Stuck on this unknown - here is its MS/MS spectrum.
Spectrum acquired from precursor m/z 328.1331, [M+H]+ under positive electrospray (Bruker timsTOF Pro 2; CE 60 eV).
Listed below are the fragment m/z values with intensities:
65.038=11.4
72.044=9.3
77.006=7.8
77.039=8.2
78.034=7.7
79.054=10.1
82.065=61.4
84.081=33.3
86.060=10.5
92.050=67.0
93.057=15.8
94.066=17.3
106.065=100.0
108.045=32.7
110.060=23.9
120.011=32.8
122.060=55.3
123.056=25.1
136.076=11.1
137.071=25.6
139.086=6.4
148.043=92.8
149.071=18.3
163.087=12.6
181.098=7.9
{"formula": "C14H21N3O4S", "smiles": "COc1ccncc1CNC(=O)CC1CS(=O)(=O)CCN1C"}
